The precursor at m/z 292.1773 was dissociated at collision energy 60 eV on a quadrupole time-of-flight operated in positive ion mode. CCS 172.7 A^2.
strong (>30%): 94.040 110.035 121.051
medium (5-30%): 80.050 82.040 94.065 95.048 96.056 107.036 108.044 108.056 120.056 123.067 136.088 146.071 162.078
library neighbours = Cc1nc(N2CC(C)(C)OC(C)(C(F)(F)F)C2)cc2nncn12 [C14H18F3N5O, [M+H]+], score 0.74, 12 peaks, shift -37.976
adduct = [M+H]+
candidate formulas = C14H21N5O2 (+1.7 ppm), C9H22ClN9 (+4.7 ppm), C13H25NO6 (+6.3 ppm); 9 CHNOPSFCl formulas within 10 ppm
formula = C14H21N5O2
smiles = COCC1CN(c2cc3nncn3c(C)n2)CC(C)(C)O1
